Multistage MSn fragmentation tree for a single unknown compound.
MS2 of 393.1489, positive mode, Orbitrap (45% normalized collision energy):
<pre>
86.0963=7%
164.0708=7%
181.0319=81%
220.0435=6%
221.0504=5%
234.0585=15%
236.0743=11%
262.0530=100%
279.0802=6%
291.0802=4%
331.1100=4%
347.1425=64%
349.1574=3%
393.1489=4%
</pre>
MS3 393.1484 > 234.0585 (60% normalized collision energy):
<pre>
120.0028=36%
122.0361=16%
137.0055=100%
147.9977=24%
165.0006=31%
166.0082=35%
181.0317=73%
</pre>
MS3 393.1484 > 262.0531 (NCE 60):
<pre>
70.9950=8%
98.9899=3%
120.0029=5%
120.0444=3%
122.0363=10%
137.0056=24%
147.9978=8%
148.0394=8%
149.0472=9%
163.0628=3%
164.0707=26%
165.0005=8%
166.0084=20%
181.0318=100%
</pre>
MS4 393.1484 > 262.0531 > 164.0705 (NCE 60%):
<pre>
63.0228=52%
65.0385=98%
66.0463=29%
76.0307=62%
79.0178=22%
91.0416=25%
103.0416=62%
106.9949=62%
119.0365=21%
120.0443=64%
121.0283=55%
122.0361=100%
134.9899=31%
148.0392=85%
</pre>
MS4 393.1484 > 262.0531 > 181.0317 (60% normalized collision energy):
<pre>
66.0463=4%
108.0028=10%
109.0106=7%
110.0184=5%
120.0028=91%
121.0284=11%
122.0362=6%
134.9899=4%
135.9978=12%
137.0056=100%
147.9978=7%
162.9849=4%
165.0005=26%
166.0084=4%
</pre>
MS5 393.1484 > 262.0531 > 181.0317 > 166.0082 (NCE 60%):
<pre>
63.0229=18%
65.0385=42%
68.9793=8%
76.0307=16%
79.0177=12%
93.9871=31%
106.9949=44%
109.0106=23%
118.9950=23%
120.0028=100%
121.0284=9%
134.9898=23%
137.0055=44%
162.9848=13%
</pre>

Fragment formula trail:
C19H25N2O5S+ -(C7H13NO3)-> C12H12NO2S+
C19H25N2O5S+ -(C6H13NO2)-> C13H12NO3S+
Adduct: [M+H]+
Formula: C19H24N2O5S
Smiles: COc1ccc(-c2nc(C)c(C(=O)NC(CC(C)C)C(=O)O)s2)cc1OC
Name: EiM08-12818
